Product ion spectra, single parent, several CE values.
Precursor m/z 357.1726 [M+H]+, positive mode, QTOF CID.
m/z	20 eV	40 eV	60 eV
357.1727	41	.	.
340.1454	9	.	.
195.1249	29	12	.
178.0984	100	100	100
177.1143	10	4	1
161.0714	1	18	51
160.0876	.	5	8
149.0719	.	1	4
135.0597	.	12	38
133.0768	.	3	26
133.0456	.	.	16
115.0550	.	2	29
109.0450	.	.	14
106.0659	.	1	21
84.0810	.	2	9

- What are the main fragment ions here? 161.0714 C9H9N2O+; 135.0597 C9H8F+; 133.0456 C9H6F+; 109.0450 C7H6F+
- Determine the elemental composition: C19H21FN4O2
- Give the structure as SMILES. NC(=O)c1cn[nH]c1C1CCCCN1C(=O)CC=Cc1cccc(F)c1
